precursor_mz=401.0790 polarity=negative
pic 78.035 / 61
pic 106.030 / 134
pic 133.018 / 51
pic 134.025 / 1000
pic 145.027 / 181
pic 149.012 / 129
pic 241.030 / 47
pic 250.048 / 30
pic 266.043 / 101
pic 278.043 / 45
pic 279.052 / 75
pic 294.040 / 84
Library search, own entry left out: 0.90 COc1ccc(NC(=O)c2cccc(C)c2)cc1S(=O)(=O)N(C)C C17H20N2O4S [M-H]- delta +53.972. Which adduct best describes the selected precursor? [M-H]-. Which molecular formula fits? C17H17F3N2O4S. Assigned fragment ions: 294.040 C14H10F2NO2S-, 278.043 C14H7F3NO2-, 145.027 C7H4F3-. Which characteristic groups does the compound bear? amide; methoxy; sulfonamide; benzene ring; trifluoromethyl. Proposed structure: COc1ccc(NC(=O)c2ccc(C(F)(F)F)cc2)cc1S(=O)(=O)N(C)C. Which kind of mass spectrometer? Bruker timsTOF Pro 2. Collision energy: 60 eV. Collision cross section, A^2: 191.3.
